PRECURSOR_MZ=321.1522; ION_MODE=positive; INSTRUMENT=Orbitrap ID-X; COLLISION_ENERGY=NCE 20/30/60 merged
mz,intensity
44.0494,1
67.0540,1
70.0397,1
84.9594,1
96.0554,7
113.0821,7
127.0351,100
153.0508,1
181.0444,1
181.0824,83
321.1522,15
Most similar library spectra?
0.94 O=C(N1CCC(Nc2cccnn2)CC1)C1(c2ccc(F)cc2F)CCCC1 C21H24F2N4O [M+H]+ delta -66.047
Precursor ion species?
[M+H]+
Q: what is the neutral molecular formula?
C16H18F2N4O
PRECURSOR_FORMULA:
C16H19F2N4O+
Exercise: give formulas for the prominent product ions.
181.0824 C11H11F2+, 127.0351 C7H5F2+, 113.0821 C4H9N4+, 96.0554 C4H6N3+
Proposed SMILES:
CC(NC(=O)C1(c2ccc(F)cc2F)CCCC1)c1ncn[nH]1
